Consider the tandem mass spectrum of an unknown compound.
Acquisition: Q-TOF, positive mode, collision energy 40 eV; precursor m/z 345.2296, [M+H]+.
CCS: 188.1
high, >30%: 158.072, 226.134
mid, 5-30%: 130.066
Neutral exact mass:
344.2212
Looking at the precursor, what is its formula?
C19H29N4O2+
Assignment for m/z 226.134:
C14H16N3+
Formula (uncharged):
C19H28N4O2
Hydrogen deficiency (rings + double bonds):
8
Present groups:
alcohol; methoxy; secondary amine; pyridine; pyrazole
Inferred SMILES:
COCC(C)(O)CNCc1cn(C2CCCC2)nc1-c1ccccn1
Name:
2-[({[1-cyclopentyl-3-(pyridin-2-yl)-1H-pyrazol-4-yl]methyl}amino)methyl]-1-methoxypropan-2-ol
